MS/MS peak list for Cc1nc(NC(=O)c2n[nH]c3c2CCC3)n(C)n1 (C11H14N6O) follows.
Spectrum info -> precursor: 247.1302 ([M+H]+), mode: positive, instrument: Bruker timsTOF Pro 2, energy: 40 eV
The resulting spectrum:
mz:
77.039,109.077,113.083,135.056,139.062
height:
8,3,20,100,5
annotation:
-,C6H9N2+,C4H9N4+,C7H7N2O+,C5H7N4O+
CCS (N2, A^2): 155.8
